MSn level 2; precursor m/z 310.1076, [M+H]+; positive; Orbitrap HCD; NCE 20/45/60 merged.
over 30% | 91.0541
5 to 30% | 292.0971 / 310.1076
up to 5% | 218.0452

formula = C18H15NO4
class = Phenylpropanoids and polyketides > Coumarins and derivatives
smiles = CN(Cc1ccccc1)c1ccc2cc(C(=O)O)c(=O)oc2c1
name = 7ACC2
